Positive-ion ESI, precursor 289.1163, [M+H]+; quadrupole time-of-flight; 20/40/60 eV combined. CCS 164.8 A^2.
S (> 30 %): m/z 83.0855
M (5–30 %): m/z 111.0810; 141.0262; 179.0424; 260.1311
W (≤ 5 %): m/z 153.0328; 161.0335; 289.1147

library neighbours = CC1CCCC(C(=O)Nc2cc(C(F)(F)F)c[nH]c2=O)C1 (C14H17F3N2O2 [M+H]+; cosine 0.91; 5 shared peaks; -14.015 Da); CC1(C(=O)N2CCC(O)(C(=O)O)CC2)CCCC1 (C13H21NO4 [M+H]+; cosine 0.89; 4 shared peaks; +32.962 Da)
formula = C13H15F3N2O2
fragments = 179.0424 C6H6F3N2O+, 111.0810 C7H11O+, 83.0855 C6H11+
smiles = O=C(Nc1cc(C(F)(F)F)c[nH]c1=O)C1CCCCC1
